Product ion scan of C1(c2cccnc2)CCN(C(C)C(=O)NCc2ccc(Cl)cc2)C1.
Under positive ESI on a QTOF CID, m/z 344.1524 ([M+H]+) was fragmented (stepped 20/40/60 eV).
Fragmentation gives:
- intense, > 30 %: 175.124
- moderate, 5–30 %: 106.066	117.058	130.066	132.081	344.153
